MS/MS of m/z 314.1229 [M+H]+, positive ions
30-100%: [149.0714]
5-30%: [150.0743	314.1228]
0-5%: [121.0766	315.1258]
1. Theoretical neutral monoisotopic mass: 313.1150
2. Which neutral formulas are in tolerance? C10H24ClN5S2 (-1.7 ppm), C13H14F3N5O (+1.8 ppm), C10H16ClN9O (-3.2 ppm), C9H21FN5O2PS (+5.9 ppm), C12H16FN5O4 (-9.6 ppm); 37 CHNOPSFCl formulas within 10 ppm
3. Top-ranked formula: C13H14F3N5O
4. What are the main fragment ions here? 149.0714 C8H9N2O+
5. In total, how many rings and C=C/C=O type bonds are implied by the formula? 8
6. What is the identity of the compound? 2-(dimethylamino)-N-[1-(2,2,2-trifluoroethyl)-1H-pyrazol-4-yl]pyridine-3-carboxamide
7. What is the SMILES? CN(C)c1ncccc1C(=O)Nc1cnn(CC(F)(F)F)c1
8. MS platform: Bruker timsTOF Pro 2
9. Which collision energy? 20 eV
10. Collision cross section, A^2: 173.8
